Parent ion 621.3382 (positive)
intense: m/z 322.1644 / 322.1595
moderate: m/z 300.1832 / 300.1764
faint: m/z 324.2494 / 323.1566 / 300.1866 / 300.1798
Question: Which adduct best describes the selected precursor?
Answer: [2M+Na]+
Question: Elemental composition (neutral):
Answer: C16H21N5O
Question: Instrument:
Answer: Bruker timsTOF Pro 2
Question: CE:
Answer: 40 eV
Question: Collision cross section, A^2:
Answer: 251.9
